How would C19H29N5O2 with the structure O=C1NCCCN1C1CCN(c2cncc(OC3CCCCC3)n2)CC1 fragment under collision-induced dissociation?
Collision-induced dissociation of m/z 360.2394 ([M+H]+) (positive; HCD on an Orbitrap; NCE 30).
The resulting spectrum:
| m/z | rel. int. |
|---|---|
| 101.071 | 2 |
| 124.051 | 40 |
| 167.118 | 3 |
| 178.098 | 100 |
| 278.162 | 91 |
| 360.239 | 5 |
